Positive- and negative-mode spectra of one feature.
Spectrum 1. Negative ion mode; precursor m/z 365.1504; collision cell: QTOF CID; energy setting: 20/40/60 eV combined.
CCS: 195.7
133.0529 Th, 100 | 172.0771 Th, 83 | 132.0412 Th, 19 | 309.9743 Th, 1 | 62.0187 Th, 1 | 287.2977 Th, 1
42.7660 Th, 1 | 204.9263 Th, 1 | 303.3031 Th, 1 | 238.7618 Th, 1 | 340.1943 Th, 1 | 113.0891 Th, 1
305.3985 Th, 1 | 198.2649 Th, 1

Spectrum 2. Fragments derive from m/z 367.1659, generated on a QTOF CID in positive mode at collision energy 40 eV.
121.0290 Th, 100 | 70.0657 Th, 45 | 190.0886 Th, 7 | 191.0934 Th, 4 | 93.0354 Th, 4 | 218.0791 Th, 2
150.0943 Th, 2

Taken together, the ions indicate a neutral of 366.1577 from 365.1504 as [M-H]-, 366.1586 from 367.1659 as [M+H]+.
{"formula": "C21H22N2O4", "fragments": "from the [M-H]- precursor, 172.0771 C11H10NO-; 133.0529 C8H7NO-", "smiles": "COc1ccc2c(c1)CCN2C(=O)C1CCCN1C(=O)c1ccccc1O", "name": "2-[2-(5-methoxy-2,3-dihydro-1H-indole-1-carbonyl)pyrrolidine-1-carbonyl]phenol"}
